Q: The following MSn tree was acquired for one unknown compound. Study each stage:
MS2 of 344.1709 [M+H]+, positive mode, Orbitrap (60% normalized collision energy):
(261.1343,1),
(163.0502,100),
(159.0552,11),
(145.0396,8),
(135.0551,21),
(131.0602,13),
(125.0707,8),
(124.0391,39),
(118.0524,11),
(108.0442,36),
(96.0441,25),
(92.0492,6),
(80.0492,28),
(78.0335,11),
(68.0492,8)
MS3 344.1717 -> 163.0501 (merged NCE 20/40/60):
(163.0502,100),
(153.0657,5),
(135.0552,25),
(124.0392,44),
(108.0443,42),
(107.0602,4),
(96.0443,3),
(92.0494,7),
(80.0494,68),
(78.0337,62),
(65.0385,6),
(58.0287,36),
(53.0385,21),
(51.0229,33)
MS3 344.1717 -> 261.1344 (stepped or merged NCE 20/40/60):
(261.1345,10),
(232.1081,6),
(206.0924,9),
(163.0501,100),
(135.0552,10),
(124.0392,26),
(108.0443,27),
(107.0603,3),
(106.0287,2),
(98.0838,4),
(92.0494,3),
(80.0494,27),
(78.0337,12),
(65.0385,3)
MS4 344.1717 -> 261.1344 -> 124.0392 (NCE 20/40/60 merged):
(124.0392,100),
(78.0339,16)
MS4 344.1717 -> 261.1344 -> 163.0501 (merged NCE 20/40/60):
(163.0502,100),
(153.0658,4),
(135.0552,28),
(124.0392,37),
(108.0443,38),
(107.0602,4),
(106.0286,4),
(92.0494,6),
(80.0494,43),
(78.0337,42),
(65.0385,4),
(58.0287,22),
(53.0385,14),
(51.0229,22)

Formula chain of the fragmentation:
C17H22N5O3+ -(C9H15N3O)-> C8H7N2O2+
C17H22N5O3+ -(C4H5NO)-> C13H17N4O2+ -(C5H10N2)-> C8H7N2O2+
Formula: C17H21N5O3
Smiles: c1cc(C(=O)N2CCN(Cc3cc(C)no3)CC2)cnc1C(=O)NC
